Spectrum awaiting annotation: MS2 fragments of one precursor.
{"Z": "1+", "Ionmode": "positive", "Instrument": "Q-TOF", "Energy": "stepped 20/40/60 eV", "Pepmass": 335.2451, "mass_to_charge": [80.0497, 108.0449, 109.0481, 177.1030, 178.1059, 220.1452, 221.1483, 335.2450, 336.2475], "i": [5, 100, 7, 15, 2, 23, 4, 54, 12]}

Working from [M+H]+: M = 335.2451 - 1.0073 = 334.2378 Da.
Q: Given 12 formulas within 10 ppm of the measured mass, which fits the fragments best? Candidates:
C15H31FN4O3 -0.6 ppm, 28%
C11H30N10S +0.8 ppm, 85%
C18H30N4O2 +2.8 ppm, 85%
C13H31ClN8 +5.4 ppm, 82%
Fragment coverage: C18H30N4O2 equals C11H30N10S. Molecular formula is C18H30N4O2 (+2.8 ppm, RDBE 6).
Subformula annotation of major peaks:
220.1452 C12H18N3O+, loss of C6H13NO
177.1030 C10H13N2O+, loss of C8H18N2O
108.0449 C6H6NO+, loss of C12H25N3O
80.0497 C5H6N+, loss of C13H25N3O2
Cleavage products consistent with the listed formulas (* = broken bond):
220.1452 *CN1CCC(NC(=O)c2cccn2C)CC1
108.0449 *C(=O)c1cccn1C
80.0497 *c1cccn1C
Structure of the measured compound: N-{1-[2-(tert-butylcarbamoyl)ethyl]piperidin-4-yl}-1-methyl-1H-pyrrole-2-carboxamide, C18H30N4O2, C1CC(NC(=O)c2cccn2C)CCN1CCC(=O)NC(C)(C)C.
